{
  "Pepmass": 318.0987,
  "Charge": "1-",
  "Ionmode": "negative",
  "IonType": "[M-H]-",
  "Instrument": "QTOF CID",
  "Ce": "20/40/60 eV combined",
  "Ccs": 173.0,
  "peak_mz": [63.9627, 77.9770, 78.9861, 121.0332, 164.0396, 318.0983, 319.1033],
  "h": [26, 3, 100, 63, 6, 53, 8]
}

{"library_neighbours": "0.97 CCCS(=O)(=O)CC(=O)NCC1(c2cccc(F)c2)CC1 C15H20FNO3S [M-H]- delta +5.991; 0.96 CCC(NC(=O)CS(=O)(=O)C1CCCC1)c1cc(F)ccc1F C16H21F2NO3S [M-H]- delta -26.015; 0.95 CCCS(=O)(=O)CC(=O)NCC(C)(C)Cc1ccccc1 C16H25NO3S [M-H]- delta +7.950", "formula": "C14H19F2NO3S", "precursor_ion": "C14H18F2NO3S-", "rdbe": "5", "smiles": "CCCS(=O)(=O)CC(=O)NCC(C)c1ccc(F)c(F)c1", "name": "N-[2-(3,4-difluorophenyl)propyl]-2-(propane-1-sulfonyl)acetamide"}
